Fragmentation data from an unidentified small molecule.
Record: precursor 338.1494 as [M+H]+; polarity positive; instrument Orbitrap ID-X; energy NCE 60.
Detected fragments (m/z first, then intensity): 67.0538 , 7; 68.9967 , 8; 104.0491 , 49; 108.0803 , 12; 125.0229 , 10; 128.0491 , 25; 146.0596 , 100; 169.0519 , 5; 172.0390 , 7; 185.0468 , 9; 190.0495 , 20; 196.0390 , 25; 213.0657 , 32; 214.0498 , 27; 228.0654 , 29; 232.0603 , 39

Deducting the [M+H]+ adduct from the precursor gives 338.1494 - 1.0073 = 337.1421 Da.
There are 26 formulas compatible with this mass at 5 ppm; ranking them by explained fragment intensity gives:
C19H19N3O3 -1.5 ppm, 90%
C16H20FN3O4 -4.9 ppm, 72%
C12H19N9OS -3.6 ppm, 71%
C14H20ClN7O +1.0 ppm, 67%
C19H19N3O3 explains the most fragment signal, so it is taken as the formula (-1.5 ppm, 12 rings plus double bonds).
Fragments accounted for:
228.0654 C13H10NO3+, loss of C6H10N2
214.0498 C12H8NO3+, loss of C7H12N2
213.0657 C12H9N2O2+, loss of C7H11NO
196.0390 C12H6NO2+, loss of C7H14N2O
185.0468 C11H7NO2+, loss of C8H13N2O
169.0519 C11H7NO+, loss of C8H13N2O2
The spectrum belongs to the C19H19N3O3 compound COc1cc(=O)n(-c2ccccc2)cc1C(=O)NCCn1cccc1.
